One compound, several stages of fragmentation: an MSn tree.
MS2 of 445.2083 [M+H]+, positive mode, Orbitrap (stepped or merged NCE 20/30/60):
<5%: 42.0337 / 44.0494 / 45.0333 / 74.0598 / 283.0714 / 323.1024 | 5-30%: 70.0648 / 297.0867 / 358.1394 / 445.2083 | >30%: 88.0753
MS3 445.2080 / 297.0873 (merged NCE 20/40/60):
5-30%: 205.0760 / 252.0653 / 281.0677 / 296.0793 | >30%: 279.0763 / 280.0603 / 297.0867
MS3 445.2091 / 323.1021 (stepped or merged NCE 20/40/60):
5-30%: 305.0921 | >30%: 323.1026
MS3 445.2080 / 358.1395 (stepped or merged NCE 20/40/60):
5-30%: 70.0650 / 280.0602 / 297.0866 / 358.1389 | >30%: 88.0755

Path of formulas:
C22H29N4O6+, minus C6H16N2O2 gives C16H13N2O4+
C22H29N4O6+, minus C4H14N2O2 gives C18H15N2O4+
C22H29N4O6+, minus C4H9NO gives C18H20N3O5+
FORMULA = C22H28N4O6
SMILES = O=C1c2c(O)ccc(O)c2C(=O)c2c(NCCNCCO)ccc(NCCNCCO)c21
NAME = mitoxantrone
